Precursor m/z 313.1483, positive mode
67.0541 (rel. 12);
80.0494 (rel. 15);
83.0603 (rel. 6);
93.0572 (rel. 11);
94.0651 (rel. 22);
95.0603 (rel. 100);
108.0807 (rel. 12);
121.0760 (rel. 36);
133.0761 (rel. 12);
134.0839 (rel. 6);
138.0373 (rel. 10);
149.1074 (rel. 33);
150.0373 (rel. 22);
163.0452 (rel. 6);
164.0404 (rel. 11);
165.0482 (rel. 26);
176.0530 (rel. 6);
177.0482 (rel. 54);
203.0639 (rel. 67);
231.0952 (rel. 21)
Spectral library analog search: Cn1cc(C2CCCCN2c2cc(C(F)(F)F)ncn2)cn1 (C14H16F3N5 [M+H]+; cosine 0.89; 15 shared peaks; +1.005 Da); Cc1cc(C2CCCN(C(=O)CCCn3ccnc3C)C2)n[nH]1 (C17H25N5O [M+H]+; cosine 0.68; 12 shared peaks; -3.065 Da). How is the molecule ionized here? [M+H]+. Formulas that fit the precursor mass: C17H20N4S (+0.5 ppm), C16H22ClFN2O (+1.8 ppm), C14H21FN4OS (-3.2 ppm), C14H27ClFO2P (-3.5 ppm), C16H24O4S (+4.8 ppm); 16 CHNOPSFCl formulas within 5 ppm. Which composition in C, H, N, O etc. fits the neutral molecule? C17H20N4S. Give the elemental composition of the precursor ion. C17H21N4S+. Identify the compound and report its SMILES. Cn1cc(C2CCCCN2c2nc3c(C)cccc3s2)cn1. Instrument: Orbitrap ID-X. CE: NCE 60.
